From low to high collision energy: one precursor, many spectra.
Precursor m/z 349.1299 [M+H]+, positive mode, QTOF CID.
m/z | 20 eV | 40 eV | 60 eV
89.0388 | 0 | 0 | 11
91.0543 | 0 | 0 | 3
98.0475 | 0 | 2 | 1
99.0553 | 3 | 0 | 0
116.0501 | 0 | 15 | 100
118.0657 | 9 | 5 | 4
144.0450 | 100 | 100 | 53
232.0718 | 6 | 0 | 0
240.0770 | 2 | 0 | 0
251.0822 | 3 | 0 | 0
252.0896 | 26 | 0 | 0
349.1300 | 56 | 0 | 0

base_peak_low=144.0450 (C9H6NO+); base_peak_high=116.0501 (C8H6N+)
Q: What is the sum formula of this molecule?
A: C19H16N4O3
Q: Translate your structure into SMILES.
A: Cc1nnc(COc2ccc(NC(=O)c3ccc4cc[nH]c4c3)cc2)o1
